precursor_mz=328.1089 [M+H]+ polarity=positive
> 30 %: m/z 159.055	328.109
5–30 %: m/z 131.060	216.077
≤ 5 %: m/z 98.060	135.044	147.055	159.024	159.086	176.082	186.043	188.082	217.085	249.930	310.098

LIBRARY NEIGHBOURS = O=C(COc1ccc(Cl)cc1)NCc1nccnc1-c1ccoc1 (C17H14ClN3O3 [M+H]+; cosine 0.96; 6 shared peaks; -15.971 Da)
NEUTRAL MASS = 327.1019
CANDIDATE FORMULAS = C17H14FN3O3 (-0.9 ppm), C9H18FN5O5S (+1.1 ppm), C10H19F5NO3P (-2.0 ppm); 31 CHNOPSFCl formulas within 5 ppm
FORMULA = C17H14FN3O3
FRAGMENTS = 216.077 C11H10N3O2+, 159.055 C9H7N2O+, 131.060 C8H7N2+
SMILES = O=C(COc1ccc(F)cc1)NCc1nccnc1-c1ccco1
INSTRUMENT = Orbitrap ID-X
COLLISION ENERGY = NCE 20
